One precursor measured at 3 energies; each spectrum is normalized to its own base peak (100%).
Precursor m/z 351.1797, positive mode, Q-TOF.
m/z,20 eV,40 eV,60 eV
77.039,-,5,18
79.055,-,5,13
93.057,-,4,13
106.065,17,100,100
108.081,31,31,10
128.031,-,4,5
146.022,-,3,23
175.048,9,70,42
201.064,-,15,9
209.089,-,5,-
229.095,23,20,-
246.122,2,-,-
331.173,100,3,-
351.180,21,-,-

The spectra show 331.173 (C18H21F2N4+) as the strongest signal at low energy, with 106.065 (C7H8N+) taking its place at high energy.
Adduct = [M+H]+
Formula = C18H21F3N4
Name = N-[(2-methylpyridin-3-yl)methyl]-1-[5-(trifluoromethyl)pyridin-2-yl]piperidin-4-amine
Smiles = Cc1ncccc1CNC1CCN(c2ccc(C(F)(F)F)cn2)CC1
